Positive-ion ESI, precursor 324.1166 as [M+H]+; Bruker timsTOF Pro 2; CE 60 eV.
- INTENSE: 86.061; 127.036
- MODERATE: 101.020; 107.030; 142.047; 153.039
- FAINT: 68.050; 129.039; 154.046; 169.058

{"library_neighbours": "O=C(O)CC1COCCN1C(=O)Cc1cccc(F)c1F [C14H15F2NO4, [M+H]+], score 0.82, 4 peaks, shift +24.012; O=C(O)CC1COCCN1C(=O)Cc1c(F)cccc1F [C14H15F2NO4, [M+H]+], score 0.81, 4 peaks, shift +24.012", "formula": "C15H15F2N3O3", "groups": "amide, benzene ring, morpholine, aryl fluoride", "smiles": "CC(=O)N1CCOC(c2nc(Cc3cc(F)cc(F)c3)no2)C1", "name": "1-(2-{3-[(3,5-difluorophenyl)methyl]-1,2,4-oxadiazol-5-yl}morpholin-4-yl)ethan-1-one"}
